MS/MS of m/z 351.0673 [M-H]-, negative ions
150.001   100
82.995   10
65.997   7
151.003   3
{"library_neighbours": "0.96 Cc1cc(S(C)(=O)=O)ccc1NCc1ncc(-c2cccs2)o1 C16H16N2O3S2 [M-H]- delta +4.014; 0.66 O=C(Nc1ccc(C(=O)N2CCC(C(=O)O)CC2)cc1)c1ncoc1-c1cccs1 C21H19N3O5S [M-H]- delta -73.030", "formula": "C16H12N6O2S", "precursor_ion": "C16H11N6O2S-", "groups": "amide; benzene ring; thiophene", "smiles": "Cn1nnnc1-c1cccc(NC(=O)c2cc(-c3cccs3)on2)c1", "instrument": "Bruker timsTOF Pro 2", "collision_energy": "20/40/60 eV combined", "ccs": "203.2"}
